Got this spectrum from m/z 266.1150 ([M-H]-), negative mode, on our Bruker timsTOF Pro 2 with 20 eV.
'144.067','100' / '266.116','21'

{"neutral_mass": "267.1219", "formula": "C12H17N3O4", "precursor_ion": "C12H16N3O4-", "smiles": "CC1CN(C(=O)Cc2cnn(C)c2)CC(C(=O)O)O1"}
